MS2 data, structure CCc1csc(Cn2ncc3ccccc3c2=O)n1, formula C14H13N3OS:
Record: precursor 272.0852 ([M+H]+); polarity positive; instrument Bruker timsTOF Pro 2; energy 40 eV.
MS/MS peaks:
70.9953 3
80.0500 3
85.0111 18
86.0189 16
93.0577 6
99.0267 32
126.0375 100 C6H8NS+
132.0447 7
159.0558 7 C9H7N2O+
